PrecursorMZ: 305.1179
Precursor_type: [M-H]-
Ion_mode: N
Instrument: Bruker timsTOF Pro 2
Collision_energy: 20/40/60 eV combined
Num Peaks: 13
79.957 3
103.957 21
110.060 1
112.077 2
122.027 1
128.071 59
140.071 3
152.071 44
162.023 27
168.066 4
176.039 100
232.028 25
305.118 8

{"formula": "C12H22N2O5S", "smiles": "S(=O)(=O)(CC(=O)N1CCCC(C(=O)O)C1)N(CC)CC"}
